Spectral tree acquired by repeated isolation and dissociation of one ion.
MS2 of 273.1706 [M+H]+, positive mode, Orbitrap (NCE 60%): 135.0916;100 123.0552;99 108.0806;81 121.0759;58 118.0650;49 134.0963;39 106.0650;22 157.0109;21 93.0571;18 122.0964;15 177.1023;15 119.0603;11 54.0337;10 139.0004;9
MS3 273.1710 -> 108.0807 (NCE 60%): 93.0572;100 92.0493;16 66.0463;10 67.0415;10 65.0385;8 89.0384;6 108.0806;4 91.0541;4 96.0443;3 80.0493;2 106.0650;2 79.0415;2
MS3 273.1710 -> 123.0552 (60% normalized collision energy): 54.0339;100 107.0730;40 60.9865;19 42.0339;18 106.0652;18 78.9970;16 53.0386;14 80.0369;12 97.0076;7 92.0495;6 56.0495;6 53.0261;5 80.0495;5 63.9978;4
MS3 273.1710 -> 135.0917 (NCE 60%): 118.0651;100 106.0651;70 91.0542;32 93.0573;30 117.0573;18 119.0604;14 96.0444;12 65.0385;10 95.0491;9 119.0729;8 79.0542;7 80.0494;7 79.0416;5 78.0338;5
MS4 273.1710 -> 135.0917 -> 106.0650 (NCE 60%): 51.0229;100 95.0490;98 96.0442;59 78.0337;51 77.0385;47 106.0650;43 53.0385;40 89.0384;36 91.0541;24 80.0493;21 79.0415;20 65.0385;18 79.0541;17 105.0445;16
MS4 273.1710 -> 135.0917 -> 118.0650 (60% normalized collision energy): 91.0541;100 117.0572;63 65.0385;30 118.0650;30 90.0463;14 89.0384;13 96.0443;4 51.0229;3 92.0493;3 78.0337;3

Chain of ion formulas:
C15H21N4O+ -(C8H11N3O)-> C7H10N+
C15H21N4O+ -(C9H14N2)-> C6H7N2O+
C15H21N4O+ -(C7H10N2O)-> C8H11N2+ -(CH3N)-> C7H8N+
C15H21N4O+ -(C7H10N2O)-> C8H11N2+ -(H3N)-> C8H8N+
formula	C15H20N4O
smiles	CC(NC(=O)c1cc(C)nn1C)c1ccncc1CC
